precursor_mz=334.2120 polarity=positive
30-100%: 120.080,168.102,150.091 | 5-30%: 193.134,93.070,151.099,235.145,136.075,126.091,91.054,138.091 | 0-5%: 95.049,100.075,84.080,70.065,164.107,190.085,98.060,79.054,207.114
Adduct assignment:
[M+NH4]+
Neutral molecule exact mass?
316.1787
Assigned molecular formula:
C18H24N2O3
Assign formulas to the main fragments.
235.145 C13H19N2O2+, 151.099 C9H13NO+, 150.091 C9H12NO+, 120.080 C8H10N+, 93.070 C7H9+
functional_groups:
lactam; methoxy; tertiary amine; benzene ring
Give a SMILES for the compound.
c1(OC)cc2c(cc1OC)CCN(C1CCN(C3CC3)C1=O)C2
Instrument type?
Orbitrap ID-X
CE:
NCE 60%
